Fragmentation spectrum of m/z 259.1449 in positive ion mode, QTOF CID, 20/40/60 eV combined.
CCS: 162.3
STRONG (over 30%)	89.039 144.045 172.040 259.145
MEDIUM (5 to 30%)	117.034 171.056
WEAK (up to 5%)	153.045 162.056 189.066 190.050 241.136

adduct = [M+H]+
precursor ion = C15H19N2O2+
formula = C15H18N2O2
rdbe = 8
smiles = CC(C)(C)CNC(=O)c1cc2ccccc2c(=O)[nH]1
